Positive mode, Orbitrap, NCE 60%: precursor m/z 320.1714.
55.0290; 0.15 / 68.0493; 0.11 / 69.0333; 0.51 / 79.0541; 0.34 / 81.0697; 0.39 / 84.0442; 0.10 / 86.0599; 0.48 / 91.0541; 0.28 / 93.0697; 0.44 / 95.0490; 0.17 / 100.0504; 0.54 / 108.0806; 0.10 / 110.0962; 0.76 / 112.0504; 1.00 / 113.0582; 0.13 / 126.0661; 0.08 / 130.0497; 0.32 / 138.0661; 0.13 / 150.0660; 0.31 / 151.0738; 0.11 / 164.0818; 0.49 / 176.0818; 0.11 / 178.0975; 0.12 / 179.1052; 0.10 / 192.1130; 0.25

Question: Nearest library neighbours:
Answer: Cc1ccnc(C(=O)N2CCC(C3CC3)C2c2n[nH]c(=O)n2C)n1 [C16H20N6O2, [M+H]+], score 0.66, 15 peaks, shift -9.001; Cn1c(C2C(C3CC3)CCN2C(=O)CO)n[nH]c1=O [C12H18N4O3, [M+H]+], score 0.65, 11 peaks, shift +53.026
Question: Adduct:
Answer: [M+H]+
Question: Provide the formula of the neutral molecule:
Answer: C15H21N5O3
Question: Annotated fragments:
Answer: 164.0818 C8H10N3O+, 112.0504 C4H6N3O+, 110.0962 C7H12N+, 100.0504 C3H6N3O+, 69.0333 C4H5O+
Question: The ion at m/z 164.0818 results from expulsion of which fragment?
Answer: C7H12N2O2
Question: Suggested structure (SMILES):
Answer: Cn1c(C2C(C3CC3)CCN2C(=O)N2CCCC2=O)n[nH]c1=O
